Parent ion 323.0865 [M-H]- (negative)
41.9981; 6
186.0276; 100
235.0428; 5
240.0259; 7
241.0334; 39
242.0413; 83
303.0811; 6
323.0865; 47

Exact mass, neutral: 324.0946. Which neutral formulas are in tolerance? C13H11F3N6O (-2.7 ppm), C17H18ClFO3 (+2.9 ppm), C10H20F3O6P (-3.7 ppm), C15H14F2N2O4 (+5.0 ppm); 40 CHNOPSFCl formulas within 5 ppm. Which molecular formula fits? C13H11F3N6O. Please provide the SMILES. O=C(Cn1ccnc1)NCc1nnc2cc(C(F)(F)F)ccn12. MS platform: Orbitrap ID-X. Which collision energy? NCE 30%.
